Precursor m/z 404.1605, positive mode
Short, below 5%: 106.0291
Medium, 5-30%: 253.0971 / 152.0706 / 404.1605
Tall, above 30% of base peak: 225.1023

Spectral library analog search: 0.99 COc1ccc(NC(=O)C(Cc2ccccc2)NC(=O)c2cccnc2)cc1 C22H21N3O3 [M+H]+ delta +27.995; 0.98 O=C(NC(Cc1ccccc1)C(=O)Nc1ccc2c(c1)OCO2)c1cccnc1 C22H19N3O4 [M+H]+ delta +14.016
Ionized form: [M+H]+
Which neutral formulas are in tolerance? C23H21N3O4 (0.0 ppm), C21H23F2N3OS (+0.6 ppm), C13H27F2N5O3S2 (+2.2 ppm); 65 CHNOPSFCl formulas within 5 ppm
Candidate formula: C23H21N3O4
Which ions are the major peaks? 253.0971 C15H13N2O2+, 225.1023 C14H13N2O+, 152.0706 C8H10NO2+, 106.0291 C6H4NO+
Candidate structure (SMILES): O=C(NC(Cc1ccccc1)C(=O)Nc1ccc2c(c1)OCCO2)c1cccnc1
Instrument: Orbitrap ID-X
Collision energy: NCE 20%
